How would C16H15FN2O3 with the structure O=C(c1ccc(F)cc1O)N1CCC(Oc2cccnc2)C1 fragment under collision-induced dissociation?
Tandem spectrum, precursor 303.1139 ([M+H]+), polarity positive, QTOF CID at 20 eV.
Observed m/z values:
- above 30% of base peak: 165.1030,303.1148
- 5-30%: 96.0451,139.0193,208.0773
- below 5%: 70.0661
Collision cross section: 165.1
